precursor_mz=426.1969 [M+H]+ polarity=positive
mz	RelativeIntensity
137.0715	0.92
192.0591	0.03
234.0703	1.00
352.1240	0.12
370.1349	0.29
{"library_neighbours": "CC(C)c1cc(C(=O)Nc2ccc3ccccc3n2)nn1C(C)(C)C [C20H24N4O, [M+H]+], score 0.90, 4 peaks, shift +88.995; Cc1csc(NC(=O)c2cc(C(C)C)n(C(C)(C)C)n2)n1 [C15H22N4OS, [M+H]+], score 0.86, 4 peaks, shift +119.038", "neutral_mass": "425.1885", "formula": "C22H27N5O2S", "groups": "amide; benzene ring; pyrazole; thiazole", "smiles": "CC(=O)Nc1ccc(-c2csc(NC(=O)c3cc(C(C)C)n(C(C)(C)C)n3)n2)cc1", "instrument": "Bruker timsTOF Pro 2", "collision_energy": "40 eV", "ccs": "216.2"}
